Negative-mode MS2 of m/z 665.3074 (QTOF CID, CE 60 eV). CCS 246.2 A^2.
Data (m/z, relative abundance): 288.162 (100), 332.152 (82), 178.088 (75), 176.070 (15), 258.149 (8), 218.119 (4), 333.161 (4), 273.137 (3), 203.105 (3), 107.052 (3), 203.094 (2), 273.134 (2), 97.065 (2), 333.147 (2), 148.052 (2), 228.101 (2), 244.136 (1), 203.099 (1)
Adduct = [2M-H]-
Formula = C18H23NO5
Fragments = 332.152 C18H22NO5-, 288.162 C17H22NO3-, 258.149 C16H20NO2-, 178.088 C10H12NO2-, 176.070 C10H10NO2-
Groups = carboxylic acid; amide; methoxy; benzene ring; pyrrolidine
Smiles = COc1c(C)cc(C(=O)N2CC3COCCC3(C(=O)O)C2)cc1C
